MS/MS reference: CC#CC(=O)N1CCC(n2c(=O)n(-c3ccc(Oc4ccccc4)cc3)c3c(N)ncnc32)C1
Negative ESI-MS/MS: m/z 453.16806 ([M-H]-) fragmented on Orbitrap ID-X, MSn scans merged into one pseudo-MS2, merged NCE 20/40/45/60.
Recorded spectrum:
strong (>30%): 318.09818 [C17H12N5O2-] 453.16617 [C25H21N6O3-]
medium (5-30%): 41.99822 [CNO-] 149.03363 [C5H3N5O-] 150.04144 [C5H4N5O-] 184.03822 [C9H4N4O-] 219.09915 [C9H11N6O-] 239.04379 [C11H5N5O2-] 241.05949 242.06716 [C11H8N5O2-] 248.08178 291.08764 316.08259 [C17H10N5O2-] 317.09006 387.15611 [C21H19N6O2-]
weak (<5%): 148.02589 [C5H2N5O-] 157.02751 311.12473 [C15H15N6O2-]
